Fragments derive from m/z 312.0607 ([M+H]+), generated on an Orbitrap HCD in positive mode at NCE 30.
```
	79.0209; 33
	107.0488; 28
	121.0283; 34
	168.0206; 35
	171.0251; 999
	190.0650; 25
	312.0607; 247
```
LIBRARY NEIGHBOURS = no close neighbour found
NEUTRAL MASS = 311.0525
FORMULA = C15H12ClF2NO2
FRAGMENTS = 171.0251 C8H5F2O2+; 168.0206 C8H7ClNO+; 121.0283 C7H5O2+
GROUPS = amide, benzene ring, aryl chloride
SMILES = Cc1ccc(Cl)cc1NC(=O)c1ccc(OC(F)F)cc1
NAME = N-(5-chloro-2-methylphenyl)-4-(difluoromethoxy)benzamide
